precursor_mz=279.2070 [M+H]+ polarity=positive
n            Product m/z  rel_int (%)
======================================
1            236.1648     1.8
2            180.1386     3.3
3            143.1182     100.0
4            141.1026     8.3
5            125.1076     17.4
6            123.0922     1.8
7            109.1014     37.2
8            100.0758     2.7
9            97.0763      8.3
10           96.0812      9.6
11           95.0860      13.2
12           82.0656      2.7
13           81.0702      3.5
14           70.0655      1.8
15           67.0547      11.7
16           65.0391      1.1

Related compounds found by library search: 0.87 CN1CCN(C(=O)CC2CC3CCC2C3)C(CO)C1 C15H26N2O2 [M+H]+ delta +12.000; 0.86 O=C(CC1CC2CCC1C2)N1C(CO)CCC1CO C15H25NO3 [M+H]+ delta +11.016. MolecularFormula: C16H26N2O2. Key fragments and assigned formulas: 143.1182 C7H15N2O+; 141.1026 C7H13N2O+; 125.1076 C7H13N2+; 109.1014 C8H13+; 97.0763 C5H9N2+; 96.0812 C6H10N+; 95.0860 C7H11+; 67.0547 C5H7+. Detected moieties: amide; alcohol; tertiary amine; piperazine; pyrrolidine. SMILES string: O=C(CC1CC2CCC1C2)N1CCN2CC(O)CC2C1. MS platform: Bruker timsTOF Pro 2. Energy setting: 40 eV. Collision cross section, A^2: 176.1.
